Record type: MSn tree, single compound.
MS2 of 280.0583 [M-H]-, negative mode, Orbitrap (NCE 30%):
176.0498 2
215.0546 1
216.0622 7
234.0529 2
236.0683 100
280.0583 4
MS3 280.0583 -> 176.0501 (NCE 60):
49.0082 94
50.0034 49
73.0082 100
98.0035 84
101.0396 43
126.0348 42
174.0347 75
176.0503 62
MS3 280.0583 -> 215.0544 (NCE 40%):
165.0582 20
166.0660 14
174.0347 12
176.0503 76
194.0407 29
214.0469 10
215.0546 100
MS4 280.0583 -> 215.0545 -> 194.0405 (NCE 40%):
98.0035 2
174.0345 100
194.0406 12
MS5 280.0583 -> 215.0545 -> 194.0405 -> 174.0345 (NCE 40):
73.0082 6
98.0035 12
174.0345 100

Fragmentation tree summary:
C14H9F3NO2- -(CH3F3O2)-> C13H6N-
C14H9F3NO2- -(CH2FO2)-> C13H7F2N- -(FH2)-> C13H5FN- -(FH)-> C13H4N-
1. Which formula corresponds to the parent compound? C14H10F3NO2
2. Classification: Benzenoids > Benzene and substituted derivatives > Benzoic acids and derivatives
3. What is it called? flufenamic acid
4. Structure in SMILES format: O=C(O)c1ccccc1Nc1cccc(C(F)(F)F)c1
